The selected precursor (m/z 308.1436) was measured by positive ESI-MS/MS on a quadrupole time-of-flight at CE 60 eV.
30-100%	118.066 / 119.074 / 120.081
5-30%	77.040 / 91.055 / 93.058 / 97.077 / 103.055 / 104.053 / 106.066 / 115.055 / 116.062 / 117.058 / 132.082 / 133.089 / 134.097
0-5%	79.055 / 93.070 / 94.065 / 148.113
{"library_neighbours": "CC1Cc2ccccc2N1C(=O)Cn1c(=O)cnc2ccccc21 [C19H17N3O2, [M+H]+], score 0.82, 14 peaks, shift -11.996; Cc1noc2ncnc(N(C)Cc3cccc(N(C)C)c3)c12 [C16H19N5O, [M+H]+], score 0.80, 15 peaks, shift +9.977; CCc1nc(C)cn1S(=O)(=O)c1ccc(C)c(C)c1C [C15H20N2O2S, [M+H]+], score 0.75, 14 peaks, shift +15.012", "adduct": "[M+H]+", "candidate_formulas": "C12H22FN3O3S (-0.9 ppm), C15H21N3O2S (+2.9 ppm), C14H23ClFNO3 (+4.1 ppm), C12H25N3O2S2 (-8.1 ppm); 31 CHNOPSFCl formulas within 10 ppm", "formula": "C15H21N3O2S", "smiles": "CCc1ccc(CC)c(NS(=O)(=O)c2c(C)cnn2C)c1"}
